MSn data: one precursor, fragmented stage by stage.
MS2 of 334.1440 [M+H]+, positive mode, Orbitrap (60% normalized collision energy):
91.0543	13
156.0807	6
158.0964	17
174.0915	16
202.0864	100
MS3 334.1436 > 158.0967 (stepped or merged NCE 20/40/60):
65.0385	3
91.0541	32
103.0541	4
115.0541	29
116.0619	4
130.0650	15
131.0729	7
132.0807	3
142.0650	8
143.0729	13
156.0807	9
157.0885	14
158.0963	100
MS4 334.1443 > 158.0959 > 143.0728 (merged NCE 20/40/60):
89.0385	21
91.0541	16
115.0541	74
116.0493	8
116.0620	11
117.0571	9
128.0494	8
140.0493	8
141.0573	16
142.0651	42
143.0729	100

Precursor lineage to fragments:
C21H20NO3+ -(C10H8O3)-> C11H12N+ -(CH3)-> C10H9N+
What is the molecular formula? C21H19NO3
Annotated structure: Cc1ccc2nc(C)cc(C(=O)OC(C)C(=O)c3ccccc3)c2c1
